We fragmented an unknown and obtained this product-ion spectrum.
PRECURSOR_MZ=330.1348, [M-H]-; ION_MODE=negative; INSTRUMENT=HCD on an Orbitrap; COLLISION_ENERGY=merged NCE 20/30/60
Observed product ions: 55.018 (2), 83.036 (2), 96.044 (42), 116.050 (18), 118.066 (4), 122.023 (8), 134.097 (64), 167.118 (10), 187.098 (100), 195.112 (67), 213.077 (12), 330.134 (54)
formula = C19H17N5O
smiles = c1c(C(=O)Nc2n[nH]c(CCc3ccccc3)n2)ccc2cc[nH]c12
